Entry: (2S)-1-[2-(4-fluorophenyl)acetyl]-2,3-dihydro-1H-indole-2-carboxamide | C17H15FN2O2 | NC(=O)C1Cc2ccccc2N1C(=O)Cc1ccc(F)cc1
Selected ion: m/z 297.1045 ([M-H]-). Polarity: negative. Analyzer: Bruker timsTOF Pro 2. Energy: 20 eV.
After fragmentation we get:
mz:116.051 ab:0.05 (C8H6N-) / mz:135.025 ab:0.75 (C8H4FO-) / mz:143.061 ab:0.07 (C9H7N2-) / mz:161.072 ab:1.00 (C9H9N2O-) / mz:297.105 ab:0.10 (C17H14FN2O2-)
Collision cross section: 168.8
